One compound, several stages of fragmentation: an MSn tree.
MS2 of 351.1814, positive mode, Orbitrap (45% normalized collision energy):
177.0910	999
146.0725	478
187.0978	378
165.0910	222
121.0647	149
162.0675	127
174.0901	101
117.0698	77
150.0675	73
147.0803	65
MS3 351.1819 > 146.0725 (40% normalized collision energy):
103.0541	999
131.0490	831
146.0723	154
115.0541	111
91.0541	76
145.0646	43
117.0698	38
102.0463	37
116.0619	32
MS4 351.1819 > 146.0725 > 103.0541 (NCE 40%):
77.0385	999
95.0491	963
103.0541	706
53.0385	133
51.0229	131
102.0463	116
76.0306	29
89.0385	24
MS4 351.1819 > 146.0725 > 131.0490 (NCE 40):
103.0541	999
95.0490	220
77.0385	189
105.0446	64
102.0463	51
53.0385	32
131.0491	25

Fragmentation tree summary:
C20H23N4O2+ -(C10H13N4O)-> C10H10O+ -(C2H3O)-> C8H7+
C20H23N4O2+ -(C10H13N4O)-> C10H10O+ -(CH3)-> C9H7O+
ADDUCT	[M+H]+
FORMULA	C20H22N4O2
NAME	2-{2-cyclopropylpyrazolo[1,5-a]pyrazin-4-yl}-6,7-dimethoxy-1,2,3,4-tetrahydroisoquinoline
SMILES	COc1cc2c(cc1OC)CN(c1nccn3nc(C4CC4)cc13)CC2
